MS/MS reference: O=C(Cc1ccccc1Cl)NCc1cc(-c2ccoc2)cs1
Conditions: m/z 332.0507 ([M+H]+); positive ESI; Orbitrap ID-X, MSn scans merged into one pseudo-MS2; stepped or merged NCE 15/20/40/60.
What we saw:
[163.0211,1.00] C9H7OS+ / [91.0541,0.75] C7H7+ / [135.0262,0.59] C8H7S+ / [134.0183,0.55] C8H6S+ / [65.0385,0.16] / [89.0384,0.08] C7H5+ / [90.0463,0.07] C7H6+ / [182.0367,0.07] C9H9ClNO+ / [125.0150,0.07] C7H6Cl+ / [68.9792,0.03] / [108.0027,0.02] / [102.0463,0.02] C8H6+
